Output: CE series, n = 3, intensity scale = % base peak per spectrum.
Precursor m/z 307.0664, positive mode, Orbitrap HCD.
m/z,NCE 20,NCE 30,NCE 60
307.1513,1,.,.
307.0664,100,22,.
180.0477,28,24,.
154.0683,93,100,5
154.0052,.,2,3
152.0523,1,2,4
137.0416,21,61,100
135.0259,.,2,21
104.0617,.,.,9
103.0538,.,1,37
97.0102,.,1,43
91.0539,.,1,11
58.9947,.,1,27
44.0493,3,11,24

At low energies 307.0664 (C15H16ClN2OS+) dominates the spectrum; 137.0416 (C8H9S+) does so at high energies.
{"adduct": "[M+H]+", "formula": "C15H15ClN2OS", "smiles": "O=C(Nc1cccc(Cl)c1)N1CCC(c2ccsc2)C1"}
